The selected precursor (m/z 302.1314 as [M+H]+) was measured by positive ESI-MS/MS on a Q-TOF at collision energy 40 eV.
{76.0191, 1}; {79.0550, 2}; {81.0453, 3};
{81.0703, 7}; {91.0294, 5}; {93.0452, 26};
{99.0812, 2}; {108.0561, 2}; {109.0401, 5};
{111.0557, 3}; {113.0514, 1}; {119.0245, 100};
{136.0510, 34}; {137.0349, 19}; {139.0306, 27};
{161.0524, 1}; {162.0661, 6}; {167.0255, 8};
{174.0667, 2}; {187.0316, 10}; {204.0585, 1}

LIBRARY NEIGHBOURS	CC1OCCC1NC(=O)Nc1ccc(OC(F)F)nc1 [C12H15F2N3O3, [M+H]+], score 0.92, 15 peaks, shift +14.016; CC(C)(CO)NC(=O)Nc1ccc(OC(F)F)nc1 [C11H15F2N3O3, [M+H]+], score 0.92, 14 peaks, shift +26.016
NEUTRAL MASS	301.1238
FORMULA	C13H17F2N3O3
FRAGMENTS	139.0306 C6H4FN2O+; 137.0349 C6H5N2O2+; 136.0510 C6H6N3O+; 119.0245 C6H3N2O+; 93.0452 C5H5N2+
RDBE	6
GROUPS	urea, pyridine
SMILES	CCC1OCCC1NC(=O)Nc1ccc(OC(F)F)nc1
